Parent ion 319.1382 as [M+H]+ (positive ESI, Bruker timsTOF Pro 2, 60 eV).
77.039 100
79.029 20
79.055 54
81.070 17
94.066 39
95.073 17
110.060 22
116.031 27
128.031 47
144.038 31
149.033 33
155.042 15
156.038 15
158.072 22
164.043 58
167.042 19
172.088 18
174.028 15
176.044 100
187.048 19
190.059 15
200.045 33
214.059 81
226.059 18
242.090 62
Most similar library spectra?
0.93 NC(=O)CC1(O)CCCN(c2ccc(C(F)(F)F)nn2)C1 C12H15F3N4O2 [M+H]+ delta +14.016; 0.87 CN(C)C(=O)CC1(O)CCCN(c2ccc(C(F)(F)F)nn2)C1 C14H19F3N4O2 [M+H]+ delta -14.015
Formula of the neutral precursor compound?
C13H17F3N4O2
Label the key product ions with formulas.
242.090 C11H11F3N3+; 214.059 C9H7F3N3+; 176.044 C6H5F3N3+
functional_groups:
amide, alcohol, piperidine, trifluoromethyl
What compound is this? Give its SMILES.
OC1(CC(=O)NC)CCCN(c2ccc(C(F)(F)F)nn2)C1
